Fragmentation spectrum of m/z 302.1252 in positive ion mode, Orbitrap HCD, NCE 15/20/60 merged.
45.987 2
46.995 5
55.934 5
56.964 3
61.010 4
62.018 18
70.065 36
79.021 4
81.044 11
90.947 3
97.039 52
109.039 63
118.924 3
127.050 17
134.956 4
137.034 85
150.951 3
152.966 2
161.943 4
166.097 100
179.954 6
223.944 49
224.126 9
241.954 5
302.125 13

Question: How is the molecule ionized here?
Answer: [M+H]+
Question: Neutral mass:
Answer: 301.1175
Question: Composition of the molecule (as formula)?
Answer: C14H15N5O3
Question: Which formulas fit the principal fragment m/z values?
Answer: 166.097 C8H12N3O+; 137.034 C6H5N2O2+; 109.039 C5H5N2O+; 97.039 C4H5N2O+; 81.044 C4H5N2+; 70.065 C4H8N+
Question: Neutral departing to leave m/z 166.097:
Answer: C6H4N2O2
Question: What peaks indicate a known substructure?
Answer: 70.065 = pyrrolinium (proline/pyrrolidine immonium)
Question: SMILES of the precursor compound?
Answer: O=C(Cn1ncccc1=O)N1CCC(Oc2cnccn2)C1
